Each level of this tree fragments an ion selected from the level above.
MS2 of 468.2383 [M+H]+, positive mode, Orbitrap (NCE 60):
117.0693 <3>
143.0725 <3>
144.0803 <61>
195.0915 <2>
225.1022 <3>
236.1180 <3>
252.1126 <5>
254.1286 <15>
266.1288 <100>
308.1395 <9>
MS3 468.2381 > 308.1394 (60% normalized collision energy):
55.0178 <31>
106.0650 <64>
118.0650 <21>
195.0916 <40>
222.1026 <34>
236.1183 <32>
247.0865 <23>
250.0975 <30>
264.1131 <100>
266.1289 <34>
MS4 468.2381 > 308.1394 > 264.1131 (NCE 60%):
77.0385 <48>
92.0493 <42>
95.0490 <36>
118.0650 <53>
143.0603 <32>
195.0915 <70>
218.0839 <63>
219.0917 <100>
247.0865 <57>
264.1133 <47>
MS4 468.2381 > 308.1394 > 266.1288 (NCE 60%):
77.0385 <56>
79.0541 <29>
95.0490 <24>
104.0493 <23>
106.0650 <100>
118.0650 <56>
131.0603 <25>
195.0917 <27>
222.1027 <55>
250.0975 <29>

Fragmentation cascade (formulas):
C28H30N5O2+ -(C10H12N2)-> C18H18N3O2+ -(C2H4O)-> C16H14N3O+
C28H30N5O2+ -(C10H12N2)-> C18H18N3O2+ -(C2H2O)-> C16H16N3O+
{"formula": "C28H29N5O2", "smiles": "n1c(C)c2c(C)c(CCC(=O)NCCc3c[nH]c4ccccc34)c(OC)nc2n1-c1ccccc1", "name": "N-[2-(1H-INDOL-3-YL)ETHYL]-3-{6-METHOXY-3,4-DIMETHYL-1-PHENYL-1H-PYRAZOLO[3,4-B]PYRIDIN-5-YL}PROPANAMIDE"}
